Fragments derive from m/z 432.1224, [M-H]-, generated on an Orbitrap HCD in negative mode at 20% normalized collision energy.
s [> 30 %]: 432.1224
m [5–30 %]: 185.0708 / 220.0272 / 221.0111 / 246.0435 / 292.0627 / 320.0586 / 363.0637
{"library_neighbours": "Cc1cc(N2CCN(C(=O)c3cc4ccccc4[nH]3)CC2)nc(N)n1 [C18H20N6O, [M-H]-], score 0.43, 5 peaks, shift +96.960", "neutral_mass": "433.1306", "formula": "C23H20ClN5O2", "fragments": "246.0435 C12H9ClN3O-", "rdbe": "16", "name": "2-(4-CHLOROPHENYL)-6-[4-(1H-INDOLE-2-CARBONYL)PIPERAZIN-1-YL]-2,3-DIHYDROPYRIDAZIN-3-ONE", "smiles": "O=C(c1cc2ccccc2[nH]1)N1CCN(c2ccc(=O)n(-c3ccc(Cl)cc3)n2)CC1"}
